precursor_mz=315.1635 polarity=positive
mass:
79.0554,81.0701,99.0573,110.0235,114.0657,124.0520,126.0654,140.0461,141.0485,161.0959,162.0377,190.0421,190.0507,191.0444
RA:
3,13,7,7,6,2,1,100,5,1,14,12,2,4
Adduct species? [M+H-H2O]+. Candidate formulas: C14H22F2N4O3 (+2.4 ppm), C8H23F2N8O2P (+5.5 ppm), C22H21FN2 (-6.3 ppm), C13H24N4O6 (-8.4 ppm); 37 CHNOPSFCl formulas within 10 ppm. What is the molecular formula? C14H22F2N4O3. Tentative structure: Cn1nc(NC(=O)NCC2(O)CCCCCC2)cc1OC(F)F. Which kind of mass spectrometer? Bruker timsTOF Pro 2. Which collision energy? 60 eV. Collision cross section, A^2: 178.4.
